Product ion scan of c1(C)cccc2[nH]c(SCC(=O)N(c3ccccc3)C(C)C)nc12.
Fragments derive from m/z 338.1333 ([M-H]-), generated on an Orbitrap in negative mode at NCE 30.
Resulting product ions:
203.027: 1000 / 175.032: 297 / 134.097: 174 / 162.025: 39 / 118.065: 21
